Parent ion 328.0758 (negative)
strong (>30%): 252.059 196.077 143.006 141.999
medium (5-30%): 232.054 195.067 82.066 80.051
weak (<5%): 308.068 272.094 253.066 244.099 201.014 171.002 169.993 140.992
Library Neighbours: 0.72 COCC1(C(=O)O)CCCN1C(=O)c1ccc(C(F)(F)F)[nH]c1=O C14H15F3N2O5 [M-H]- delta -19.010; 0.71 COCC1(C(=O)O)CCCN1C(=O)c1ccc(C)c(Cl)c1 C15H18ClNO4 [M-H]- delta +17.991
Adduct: [M-H]-
Formula: C15H17ClFNO4
Smiles: COCC1(C(=O)O)CCCN1C(=O)c1ccc(C)c(Cl)c1F
Instrument: Bruker timsTOF Pro 2
Collision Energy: 40 eV
Ccs: 171.2
